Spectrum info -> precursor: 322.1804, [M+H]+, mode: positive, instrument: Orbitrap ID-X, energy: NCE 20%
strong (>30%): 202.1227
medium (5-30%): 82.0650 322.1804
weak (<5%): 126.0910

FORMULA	C21H23NO2
NP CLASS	Alkaloids; Lysine alkaloids; Piperidine alkaloids
SMILES	O=C(CC1CCCC(CC(=O)c2ccccc2)N1)c1ccccc1
NAME	2-(6-phenacylpiperidin-2-yl)-1-phenylethanone
